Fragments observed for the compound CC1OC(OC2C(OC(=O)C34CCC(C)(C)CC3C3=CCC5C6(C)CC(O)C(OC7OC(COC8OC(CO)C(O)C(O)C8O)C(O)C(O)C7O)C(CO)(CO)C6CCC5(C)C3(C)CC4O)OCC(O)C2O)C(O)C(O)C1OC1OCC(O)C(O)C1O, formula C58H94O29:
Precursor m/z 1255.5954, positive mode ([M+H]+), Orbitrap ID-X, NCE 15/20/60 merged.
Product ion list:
m/z 667.407 <33> 521.349 <73> 503.337 <79> 485.326 <100> 467.316 <20> 455.315 <27> 309.119 <18>[C12H21O9+] 279.109 <29> 187.148 <20> 145.100 <26> 131.085 <17> 119.085 <34> 105.069 <20> 97.028 <18>[C5H5O2+] 95.085 <23> 85.028 <25>[C4H5O2+].
